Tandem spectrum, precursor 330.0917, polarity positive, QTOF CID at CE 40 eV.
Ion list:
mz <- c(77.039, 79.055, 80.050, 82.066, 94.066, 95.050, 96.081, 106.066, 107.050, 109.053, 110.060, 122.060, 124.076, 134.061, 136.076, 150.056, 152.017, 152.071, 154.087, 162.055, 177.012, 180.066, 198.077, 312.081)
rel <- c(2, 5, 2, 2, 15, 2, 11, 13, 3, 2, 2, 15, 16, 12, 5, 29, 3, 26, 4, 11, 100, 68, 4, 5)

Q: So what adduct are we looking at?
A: [M+H]+
Q: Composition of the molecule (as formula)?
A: C16H15N3O3S
Q: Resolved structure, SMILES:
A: O=C(Nc1ccc2ncsc2c1)c1coc(C2CCOCC2)n1
